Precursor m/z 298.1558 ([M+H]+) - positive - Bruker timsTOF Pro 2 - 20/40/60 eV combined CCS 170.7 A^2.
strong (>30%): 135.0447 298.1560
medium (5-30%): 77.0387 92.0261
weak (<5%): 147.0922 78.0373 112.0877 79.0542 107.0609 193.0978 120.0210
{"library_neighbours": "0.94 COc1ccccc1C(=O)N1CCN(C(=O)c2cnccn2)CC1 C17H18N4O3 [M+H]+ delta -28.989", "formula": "C17H19N3O2", "fragments": "147.0922 C9H11N2+, 135.0447 C8H7O2+, 77.0387 C6H5+", "diagnostic_ions": "135.0447 = methylenedioxybenzyl or methoxybenzoyl, 77.0387 = phenyl", "smiles": "COc1ccccc1C(=O)NC1CCN(c2ccccn2)C1"}
